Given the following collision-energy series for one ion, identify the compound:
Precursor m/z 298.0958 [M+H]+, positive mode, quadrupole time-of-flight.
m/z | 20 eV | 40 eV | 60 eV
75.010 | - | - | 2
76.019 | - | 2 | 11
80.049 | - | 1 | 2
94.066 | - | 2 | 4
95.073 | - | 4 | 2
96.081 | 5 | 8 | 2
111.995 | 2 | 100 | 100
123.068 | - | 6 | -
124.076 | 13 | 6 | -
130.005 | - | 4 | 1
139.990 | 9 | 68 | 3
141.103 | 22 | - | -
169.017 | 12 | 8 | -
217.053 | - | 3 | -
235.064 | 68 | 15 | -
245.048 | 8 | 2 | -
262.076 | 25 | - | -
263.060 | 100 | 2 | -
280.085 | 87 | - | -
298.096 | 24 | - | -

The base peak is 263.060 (C13H12ClN2O2+) when the collision energy is low and 111.995 (C5H3ClN+) when it is high.
Major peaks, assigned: 280.085 C13H15ClN3O2+; 263.060 C13H12ClN2O2+; 262.076 C13H13ClN3O+; 235.064 C12H12ClN2O+; 169.017 C7H6ClN2O+; 141.103 C7H13N2O+; 139.990 C6H3ClNO+; 124.076 C7H10NO+. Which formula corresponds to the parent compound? C13H16ClN3O3. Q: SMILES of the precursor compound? NC(=O)CC1(O)CCCN(C(=O)c2ccc(Cl)cn2)C1.
